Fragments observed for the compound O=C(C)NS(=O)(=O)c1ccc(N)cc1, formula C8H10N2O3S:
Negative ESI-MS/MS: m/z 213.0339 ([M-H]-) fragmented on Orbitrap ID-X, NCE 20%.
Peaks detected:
30-100%:
213.0333
5-30%:
87.0029, 108.0449, 171.0228, 195.0227
